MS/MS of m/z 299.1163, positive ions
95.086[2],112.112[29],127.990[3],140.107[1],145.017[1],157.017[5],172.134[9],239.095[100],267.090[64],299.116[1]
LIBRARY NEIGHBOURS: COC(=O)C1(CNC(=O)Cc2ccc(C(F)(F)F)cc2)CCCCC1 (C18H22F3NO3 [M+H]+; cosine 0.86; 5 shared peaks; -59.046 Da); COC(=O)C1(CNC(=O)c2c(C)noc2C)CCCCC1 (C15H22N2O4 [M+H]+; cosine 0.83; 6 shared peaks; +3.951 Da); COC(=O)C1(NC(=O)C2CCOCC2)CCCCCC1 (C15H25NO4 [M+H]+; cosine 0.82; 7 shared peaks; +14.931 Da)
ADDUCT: [M+H]+
FORMULA: C14H19ClN2O3
PRECURSOR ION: C14H20ClN2O3+
GROUPS: ester; amide; methoxy; aryl chloride
SMILES: COC(=O)C1(CNC(=O)c2cc(Cl)c[nH]2)CCCCC1
INSTRUMENT: Bruker timsTOF Pro 2
COLLISION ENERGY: 20 eV
CCS: 169.5
